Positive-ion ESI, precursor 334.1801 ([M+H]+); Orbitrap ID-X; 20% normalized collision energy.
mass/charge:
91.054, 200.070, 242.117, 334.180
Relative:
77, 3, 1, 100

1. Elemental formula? C22H23NO2
2. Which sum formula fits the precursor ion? C22H24NO2+
3. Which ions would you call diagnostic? 91.054 = benzyl/tropylium
4. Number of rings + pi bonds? 12
5. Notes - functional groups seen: benzene ring; pyridine
6. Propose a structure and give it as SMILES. C(c1ccccc1)n1c(-c2ccccc2)cc(O)c(CCCC)c1=O
